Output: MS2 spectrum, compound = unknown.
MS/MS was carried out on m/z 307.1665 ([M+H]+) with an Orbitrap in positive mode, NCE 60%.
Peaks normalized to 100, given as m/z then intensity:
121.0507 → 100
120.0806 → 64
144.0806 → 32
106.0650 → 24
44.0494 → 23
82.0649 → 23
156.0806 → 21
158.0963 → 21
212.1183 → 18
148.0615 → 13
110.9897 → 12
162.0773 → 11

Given [M+H]+, one obtains M = 307.1665 - 1.0073 = 306.1592 Da.
Against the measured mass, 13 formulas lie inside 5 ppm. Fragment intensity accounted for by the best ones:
C17H18N6 -0.2 ppm, 97%
C9H22N8O2S +1.9 ppm, 40%
C14H19FN6O -4.0 ppm, 97%
C16H22N2O4 +4.1 ppm, 58%
Candidate C17H18N6 preferred (-0.2 ppm, RDBE 12); candidates such as C14H19FN6O achieve the same coverage only with more heteroatom kinds.
With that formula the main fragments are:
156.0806 C11H10N+, loss of C6H9N5
144.0806 C10H10N+, loss of C7H9N5
121.0507 C5H5N4+, loss of C12H14N2
120.0806 C8H10N+, loss of C9H9N5
106.0650 C7H8N+, loss of C10H11N5
82.0649 C5H8N+, loss of C12H11N5
44.0494 C2H6N+, loss of C15H13N5
Result: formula C17H18N6, SMILES c1ccc(N2CC3CN(c4ccc5nncn5n4)CC3C2)cc1
